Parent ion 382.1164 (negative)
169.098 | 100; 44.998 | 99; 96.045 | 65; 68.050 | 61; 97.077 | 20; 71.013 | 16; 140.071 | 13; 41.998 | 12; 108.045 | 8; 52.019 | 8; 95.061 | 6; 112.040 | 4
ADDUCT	[M+HCOO]-
NEUTRAL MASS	337.1193
CANDIDATE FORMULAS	C10H21ClN7O2P (-0.3 ppm), C12H18F3N5OS (-0.6 ppm), C10H20F4N3O3P (+1.1 ppm), C13H20FNO8 (+2.7 ppm), C16H20ClN3O3 (-3.3 ppm); 28 CHNOPSFCl formulas within 5 ppm
FORMULA	C16H20ClN3O3
DIAGNOSTIC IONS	41.998 = cyanate
SMILES	CC1OC2(CCN(C(=O)NCc3ccccc3Cl)CC2)NC1=O
NAME	N-[(2-chlorophenyl)methyl]-2-methyl-3-oxo-1-oxa-4,8-diazaspiro[4.5]decane-8-carboxamide
INSTRUMENT	Orbitrap ID-X
COLLISION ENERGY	NCE 60%
